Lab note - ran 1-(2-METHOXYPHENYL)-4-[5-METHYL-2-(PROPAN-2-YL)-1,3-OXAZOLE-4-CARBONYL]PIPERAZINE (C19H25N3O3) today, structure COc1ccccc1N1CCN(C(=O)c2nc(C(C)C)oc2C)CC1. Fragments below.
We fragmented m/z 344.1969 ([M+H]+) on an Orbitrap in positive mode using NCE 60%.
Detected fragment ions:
strong (>30%): 170.0811 82.0647
medium (5-30%): 151.0863 221.1287 195.1128 124.0754 98.0960 55.0539 109.0392 301.1561 110.0596 120.0441 43.0176 150.0913 96.0803
